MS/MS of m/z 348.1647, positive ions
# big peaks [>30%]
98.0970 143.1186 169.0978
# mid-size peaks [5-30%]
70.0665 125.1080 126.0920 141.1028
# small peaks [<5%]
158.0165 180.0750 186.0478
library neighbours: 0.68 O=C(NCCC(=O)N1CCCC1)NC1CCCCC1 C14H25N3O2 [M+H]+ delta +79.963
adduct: [M+H]+
formula: C14H20F3N5O2
smiles: FC(F)(F)c1c(NC(=O)NC2CCCN(CC)C2=O)cnn1CC
instrument: Bruker timsTOF Pro 2
collision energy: 40 eV
ccs: 174.4
